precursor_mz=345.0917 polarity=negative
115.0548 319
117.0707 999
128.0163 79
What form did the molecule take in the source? [M-H]-. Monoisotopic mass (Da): 346.0987. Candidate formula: C17H18N2O4S. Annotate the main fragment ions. 128.0163 C5H6NOS-, 117.0707 C9H9-, 115.0548 C9H7-. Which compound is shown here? rac-(3R,4R)-1-[2-(methoxymethyl)-1,3-thiazole-4-carbonyl]-4-phenylpyrrolidine-3-carboxylic acid. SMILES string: COCc1nc(C(=O)N2CC(C(=O)O)C(c3ccccc3)C2)cs1. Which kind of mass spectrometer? Bruker timsTOF Pro 2. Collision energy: 60 eV. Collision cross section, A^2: 188.9.
